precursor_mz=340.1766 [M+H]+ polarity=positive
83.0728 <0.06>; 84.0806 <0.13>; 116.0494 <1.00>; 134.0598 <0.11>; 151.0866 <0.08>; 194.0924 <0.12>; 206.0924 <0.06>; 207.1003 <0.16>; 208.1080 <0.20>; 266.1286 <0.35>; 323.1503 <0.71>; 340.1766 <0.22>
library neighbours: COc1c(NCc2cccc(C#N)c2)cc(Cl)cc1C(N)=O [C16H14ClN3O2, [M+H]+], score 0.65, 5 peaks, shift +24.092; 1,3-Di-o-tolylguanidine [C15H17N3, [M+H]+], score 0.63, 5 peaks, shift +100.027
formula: C18H21N5O2
fragments: 323.1503 C18H19N4O2+, 266.1286 C16H16N3O+, 116.0494 C8H6N+
neutral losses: H3N (ammonia) to 323.1503
diagnostic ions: 84.0806 = tetrahydropyridinium (piperidine type)
smiles: Cn1c(=O)cc(N2CCCC(N)C2)n(Cc2ccccc2C#N)c1=O
name: Alogliptin
instrument: Orbitrap ID-X
collision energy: NCE 30
